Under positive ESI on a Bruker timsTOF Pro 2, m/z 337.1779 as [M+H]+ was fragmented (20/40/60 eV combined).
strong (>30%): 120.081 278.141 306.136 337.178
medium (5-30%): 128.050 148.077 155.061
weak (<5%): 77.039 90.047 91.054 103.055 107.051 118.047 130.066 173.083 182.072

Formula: C18H20N6O
Smiles: CNC(=O)c1ccc(CNc2cncc(-n3nc(C)cc3C)n2)cc1
